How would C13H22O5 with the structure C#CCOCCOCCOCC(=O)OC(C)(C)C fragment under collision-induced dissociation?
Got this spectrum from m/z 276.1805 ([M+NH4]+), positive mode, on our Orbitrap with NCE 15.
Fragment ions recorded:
low [<5%]:
73.0280 [C3H5O2+]
mid [5-30%]:
45.0333 [C2H5O+]	157.0855 [C8H13O3+]
high [>30%]:
101.0593 [C5H9O2+]	103.0385 [C4H7O3+]	113.0593 [C6H9O2+]	203.0911 [C9H15O5+]
